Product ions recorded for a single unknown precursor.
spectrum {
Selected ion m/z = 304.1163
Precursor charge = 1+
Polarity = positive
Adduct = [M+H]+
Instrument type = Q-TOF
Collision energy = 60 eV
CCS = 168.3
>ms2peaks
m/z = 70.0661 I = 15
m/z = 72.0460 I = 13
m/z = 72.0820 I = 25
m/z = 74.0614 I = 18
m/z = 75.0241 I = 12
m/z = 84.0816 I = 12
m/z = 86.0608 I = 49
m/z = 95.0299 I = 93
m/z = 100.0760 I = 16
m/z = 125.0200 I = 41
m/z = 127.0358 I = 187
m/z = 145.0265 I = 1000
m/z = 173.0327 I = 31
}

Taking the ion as [M+H]+, the neutral mass is 304.1163 - 1.0073 = 303.1090 Da.
Formula: C14H16F3NO3, +2.6 ppm, RDBE 6 (one of 42 candidates at 10 ppm).
Reading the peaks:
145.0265 C7H4F3+, loss of C7H13NO3
127.0358 C7H5F2+, loss of C7H12FNO3
125.0200 C7H3F2+, loss of C7H14FNO3
86.0608 C4H8NO+, loss of C10H9F3O2
Fragment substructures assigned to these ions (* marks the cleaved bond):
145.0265 *c1cccc(C(F)(F)F)c1
ID: O=C(COc1cccc(C(F)(F)F)c1)N1CCCOCC1  FORMULA: C14H16F3NO3
